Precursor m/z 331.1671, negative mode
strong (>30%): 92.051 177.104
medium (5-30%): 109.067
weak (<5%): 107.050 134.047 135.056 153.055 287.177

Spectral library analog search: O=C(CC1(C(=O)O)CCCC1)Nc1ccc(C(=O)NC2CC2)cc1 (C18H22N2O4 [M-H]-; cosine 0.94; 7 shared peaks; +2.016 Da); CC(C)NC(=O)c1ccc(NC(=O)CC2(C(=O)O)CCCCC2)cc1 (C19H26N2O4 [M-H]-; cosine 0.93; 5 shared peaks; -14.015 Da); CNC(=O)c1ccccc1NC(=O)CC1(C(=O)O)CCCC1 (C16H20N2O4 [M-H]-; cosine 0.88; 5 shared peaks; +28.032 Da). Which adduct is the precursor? [M-H]-. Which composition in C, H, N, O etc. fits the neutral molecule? C18H24N2O4. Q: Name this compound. 1-[({4-[(propan-2-yl)carbamoyl]phenyl}carbamoyl)methyl]cyclopentane-1-carboxylic acid. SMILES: C(=O)(NC(C)C)c1ccc(NC(=O)CC2(C(=O)O)CCCC2)cc1. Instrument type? Bruker timsTOF Pro 2. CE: 40 eV. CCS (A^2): 191.6.
